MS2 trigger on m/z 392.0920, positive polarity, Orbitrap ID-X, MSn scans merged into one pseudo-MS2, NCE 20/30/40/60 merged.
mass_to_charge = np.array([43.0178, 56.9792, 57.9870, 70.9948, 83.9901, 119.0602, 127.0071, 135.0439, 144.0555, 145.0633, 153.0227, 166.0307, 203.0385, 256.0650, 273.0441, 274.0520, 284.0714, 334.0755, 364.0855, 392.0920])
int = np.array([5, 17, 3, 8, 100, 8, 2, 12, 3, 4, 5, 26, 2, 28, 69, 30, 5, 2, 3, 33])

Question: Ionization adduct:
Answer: [M+H]+
Question: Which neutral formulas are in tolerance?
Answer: C18H13N7O2S (-1.1 ppm), C16H22ClNO6S (-2.3 ppm), C9H18F5N3O6S (+2.8 ppm), C15H19F2N3O3S2 (+2.9 ppm), C15H19F6NS2 (-4.1 ppm); 78 CHNOPSFCl formulas within 5 ppm
Question: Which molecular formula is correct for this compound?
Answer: C18H13N7O2S
Question: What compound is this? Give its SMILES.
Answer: c1ccc2c(c1)OCC(c1nn3c(Cn4nnc5ccccc54)nnc3s1)O2
